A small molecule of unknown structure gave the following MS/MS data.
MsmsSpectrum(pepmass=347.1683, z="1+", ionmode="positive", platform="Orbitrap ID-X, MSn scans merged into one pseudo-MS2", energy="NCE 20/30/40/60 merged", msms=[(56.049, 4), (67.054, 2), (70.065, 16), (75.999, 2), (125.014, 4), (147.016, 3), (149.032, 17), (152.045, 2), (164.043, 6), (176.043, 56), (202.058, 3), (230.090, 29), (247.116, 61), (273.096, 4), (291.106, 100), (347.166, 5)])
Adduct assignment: [M+H]+
Monoisotopic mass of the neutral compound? 346.1617
PRECURSOR_FORMULA: C15H22F3N4O2+
Looking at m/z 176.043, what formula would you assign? C6H5F3N3+
Deduce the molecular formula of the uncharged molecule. C15H21F3N4O2
Determine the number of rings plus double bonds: 6
Structural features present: carbamate; piperidine; pyrimidine; trifluoromethyl
Structure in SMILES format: CC(C)(C)OC(=O)NC1CCN(c2cc(C(F)(F)F)ncn2)CC1
